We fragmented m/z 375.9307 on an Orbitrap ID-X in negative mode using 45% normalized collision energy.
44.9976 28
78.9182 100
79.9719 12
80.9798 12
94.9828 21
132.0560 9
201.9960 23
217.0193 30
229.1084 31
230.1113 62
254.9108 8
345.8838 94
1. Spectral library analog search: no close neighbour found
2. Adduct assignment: [M-H]-
3. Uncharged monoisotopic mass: 376.9391
4. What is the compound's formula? C12H12BrNO4S2
5. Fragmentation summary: 345.8838 C10H5BrNO4S2-; 80.9798 C4HS-; 79.9719 C4S-; 78.9182 Br-
6. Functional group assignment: methoxy, aniline nitrogen, sulfonamide, benzene ring, thiophene, aryl bromide
7. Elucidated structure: COc1ccc(OC)c(NS(=O)(=O)c2ccc(Br)s2)c1
